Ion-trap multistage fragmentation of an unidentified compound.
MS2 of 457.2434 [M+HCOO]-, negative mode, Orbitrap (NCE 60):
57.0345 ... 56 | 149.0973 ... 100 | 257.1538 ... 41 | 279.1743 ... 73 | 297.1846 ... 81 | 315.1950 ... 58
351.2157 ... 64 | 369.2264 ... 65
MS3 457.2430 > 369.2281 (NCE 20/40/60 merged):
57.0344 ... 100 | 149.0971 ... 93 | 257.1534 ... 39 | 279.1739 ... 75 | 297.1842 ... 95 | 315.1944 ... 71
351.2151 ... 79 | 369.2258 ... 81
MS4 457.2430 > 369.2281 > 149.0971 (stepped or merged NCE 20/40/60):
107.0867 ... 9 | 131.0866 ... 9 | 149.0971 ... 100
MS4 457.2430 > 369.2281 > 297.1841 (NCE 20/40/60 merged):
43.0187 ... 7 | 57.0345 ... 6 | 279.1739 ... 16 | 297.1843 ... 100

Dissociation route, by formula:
C23H37O9- -(C3H4O3)-> C20H33O6- -(C10H20O5)-> C10H13O-
C23H37O9- -(C3H4O3)-> C20H33O6- -(H8O4)-> C20H25O2-
1. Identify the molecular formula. C22H36O7
2. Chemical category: Diterpenoids
3. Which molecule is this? Grayanotoxin i
4. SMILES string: C123CC(O)C4(O)C(CC(O)C4(C)C)C(C)(O)C1CCC(C2OC(C)=O)C(C)(O)C3
5. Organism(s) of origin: Eubotryoides grayana, Rhododendron luteum, Rhododendron decorum, among others
